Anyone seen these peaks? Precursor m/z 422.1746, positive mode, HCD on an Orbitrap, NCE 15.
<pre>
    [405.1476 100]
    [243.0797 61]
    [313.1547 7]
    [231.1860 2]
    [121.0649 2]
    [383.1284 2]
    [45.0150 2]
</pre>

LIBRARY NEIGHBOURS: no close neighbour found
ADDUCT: [M+NH4]+
CANDIDATE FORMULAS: C20H24N2O5S (+0.4 ppm), C26H22F2S (-0.6 ppm), C21H26ClN2O2P (-3.1 ppm), C17H31ClF2O2S2 (-3.5 ppm), C10H26Cl2N10OS (+4.7 ppm); 81 CHNOPSFCl formulas within 5 ppm
FORMULA: C20H24N2O5S
PRECURSOR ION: C20H28N3O5S+
FRAGMENTS: 405.1476 C20H25N2O5S+; 313.1547 C18H21N2O3+; 243.0797 C10H15N2O3S+
SMILES: COc1ccc(CCC(=O)Nc2cc(N3CCCS3(=O)=O)ccc2OC)cc1
